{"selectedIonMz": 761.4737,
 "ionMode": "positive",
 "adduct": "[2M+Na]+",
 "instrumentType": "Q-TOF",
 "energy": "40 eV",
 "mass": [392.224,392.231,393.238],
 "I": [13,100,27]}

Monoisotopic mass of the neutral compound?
369.2416
Formula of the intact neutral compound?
C22H31N3O2
Give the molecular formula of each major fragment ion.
392.231 C22H31N3NaO2+
